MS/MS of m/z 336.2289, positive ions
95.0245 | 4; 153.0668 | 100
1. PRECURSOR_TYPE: [M+H]+
2. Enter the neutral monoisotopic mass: 335.2209
3. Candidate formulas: C15H30FN3O4 (-1.2 ppm), C18H29N3O3 (+2.2 ppm), C16H34NO4P (-2.7 ppm); 16 CHNOPSFCl formulas within 10 ppm
4. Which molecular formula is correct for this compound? C18H29N3O3
5. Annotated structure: COCCn1ccc(C(=O)N2CCCC2C2CCCCC2(C)O)n1
6. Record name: 2-{1-[1-(2-methoxyethyl)-1H-pyrazole-3-carbonyl]pyrrolidin-2-yl}-1-methylcyclohexan-1-ol
7. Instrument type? Bruker timsTOF Pro 2
8. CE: 40 eV
9. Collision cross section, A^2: 182.1
